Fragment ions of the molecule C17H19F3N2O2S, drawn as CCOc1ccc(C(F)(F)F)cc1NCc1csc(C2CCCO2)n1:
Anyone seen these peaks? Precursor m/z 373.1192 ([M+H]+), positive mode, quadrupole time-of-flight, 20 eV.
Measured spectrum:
above 30% of base peak | 168.0484,353.1141 [C17H19F2N2O2S+]
5-30% | 71.0494 [C4H7O+],170.0446,283.0716 [C13H13F2N2OS+],355.1128 [C17H18F3N2OS+],373.1201 [C17H20F3N2O2S+]
